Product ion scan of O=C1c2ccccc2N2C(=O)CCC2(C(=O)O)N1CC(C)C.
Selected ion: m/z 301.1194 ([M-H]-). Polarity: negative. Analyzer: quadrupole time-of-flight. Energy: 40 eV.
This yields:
Ion m/z     norm. int.  ion
===================================
77.039      0.05        C6H5-
130.066     0.10        C9H8N-
144.045     0.08        C9H6NO-
145.041     0.16        C8H5N2O-
145.053     0.10
156.069     0.06        C10H8N2-
157.053     0.10        C10H7NO-
158.061     1.00        C10H8NO-
160.040     0.08        C9H6NO2-
173.071     0.06        C10H9N2O-
184.040     0.07        C11H6NO2-
229.135     0.17        C14H17N2O-
